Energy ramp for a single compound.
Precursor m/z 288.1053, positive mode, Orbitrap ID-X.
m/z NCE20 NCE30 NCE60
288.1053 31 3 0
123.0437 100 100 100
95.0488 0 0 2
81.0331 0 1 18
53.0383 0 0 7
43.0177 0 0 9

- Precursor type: [M+H-H2O]+
- Assign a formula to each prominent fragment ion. 123.0437 C7H7O2+; 81.0331 C5H5O+
- What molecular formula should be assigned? C16H19NO3S
- Output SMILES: Cc1cc(C(=O)NCC2(O)CCCc3sccc32)c(C)o1
